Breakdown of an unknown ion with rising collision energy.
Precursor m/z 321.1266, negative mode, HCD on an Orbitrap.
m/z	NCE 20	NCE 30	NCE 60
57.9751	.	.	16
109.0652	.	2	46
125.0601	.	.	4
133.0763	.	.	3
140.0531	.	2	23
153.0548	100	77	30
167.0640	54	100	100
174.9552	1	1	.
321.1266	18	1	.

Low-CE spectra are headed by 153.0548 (C8H9O3-); high-CE spectra are headed by 167.0640 (C8H11N2S-).
Q: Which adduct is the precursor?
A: [M-H]-
Q: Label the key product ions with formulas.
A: 167.0640 C8H11N2S-, 153.0548 C8H9O3-, 140.0531 C7H10NS-, 109.0652 C7H9O-
Q: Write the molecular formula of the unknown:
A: C16H22N2O3S
Q: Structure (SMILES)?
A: CC1CCc2nc(NC(=O)C3CCCCC3C(=O)O)sc2C1
